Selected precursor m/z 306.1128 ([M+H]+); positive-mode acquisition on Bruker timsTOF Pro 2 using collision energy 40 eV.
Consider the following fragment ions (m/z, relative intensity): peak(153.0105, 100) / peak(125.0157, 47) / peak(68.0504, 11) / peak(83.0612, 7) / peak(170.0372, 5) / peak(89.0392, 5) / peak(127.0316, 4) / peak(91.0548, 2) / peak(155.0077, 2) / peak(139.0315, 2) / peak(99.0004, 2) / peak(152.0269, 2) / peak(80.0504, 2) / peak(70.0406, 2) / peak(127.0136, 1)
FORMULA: C14H16ClN5O
SMILES: c1(Cl)c(C)cccc1C(=O)NC1CNCC1n1ccnn1
NAME: 2-chloro-3-methyl-N-[(3R,4S)-4-(1H-1,2,3-triazol-1-yl)pyrrolidin-3-yl]benzamide
